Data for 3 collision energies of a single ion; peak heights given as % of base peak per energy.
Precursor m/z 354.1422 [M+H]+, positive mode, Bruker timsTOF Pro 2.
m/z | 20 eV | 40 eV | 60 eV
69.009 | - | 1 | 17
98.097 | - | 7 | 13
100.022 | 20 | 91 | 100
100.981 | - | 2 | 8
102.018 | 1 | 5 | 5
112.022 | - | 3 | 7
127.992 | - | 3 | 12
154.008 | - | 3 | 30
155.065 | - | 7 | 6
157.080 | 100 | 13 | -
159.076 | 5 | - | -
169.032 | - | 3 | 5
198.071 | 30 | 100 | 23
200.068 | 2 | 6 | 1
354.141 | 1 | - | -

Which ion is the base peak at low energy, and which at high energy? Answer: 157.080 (C7H13N2S+) and 100.022 (C4H6NS+), respectively.
- Assign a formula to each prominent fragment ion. 198.071 C8H12N3OS+; 157.080 C7H13N2S+; 154.008 C5H4N3OS+; 127.992 C3H2N3OS+; 100.022 C4H6NS+
- Candidate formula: C15H23N5OS2
- Structure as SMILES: CCC(CC)c1nnc(NC(=O)N(CC)CCc2nccs2)s1
